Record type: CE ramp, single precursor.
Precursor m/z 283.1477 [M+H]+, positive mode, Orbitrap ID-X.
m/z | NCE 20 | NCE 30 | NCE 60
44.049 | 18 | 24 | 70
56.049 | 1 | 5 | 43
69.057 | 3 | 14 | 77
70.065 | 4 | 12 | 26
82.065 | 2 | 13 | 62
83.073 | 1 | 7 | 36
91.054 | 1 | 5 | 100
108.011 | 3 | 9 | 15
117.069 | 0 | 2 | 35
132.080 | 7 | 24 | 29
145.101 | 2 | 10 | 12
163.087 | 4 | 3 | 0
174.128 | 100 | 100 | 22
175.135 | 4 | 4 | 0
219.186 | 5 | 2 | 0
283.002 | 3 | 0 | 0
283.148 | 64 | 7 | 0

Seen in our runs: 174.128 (C12H16N+) tops the low-energy scan, 91.054 (C7H7+) tops the high-energy scan.
Q: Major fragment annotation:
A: 174.128 C12H16N+; 145.101 C11H13+; 117.069 C9H9+; 108.011 C2H6NO2S+; 91.054 C7H7+; 83.073 C5H9N+; 82.065 C5H8N+; 70.065 C4H8N+
Q: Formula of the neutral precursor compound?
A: C14H22N2O2S
Q: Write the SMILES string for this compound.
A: C1CC(Cc2ccccc2)CCN1S(=O)(=O)N(C)C
Q: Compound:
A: 4-benzyl-N,N-dimethylpiperidine-1-sulfonamide
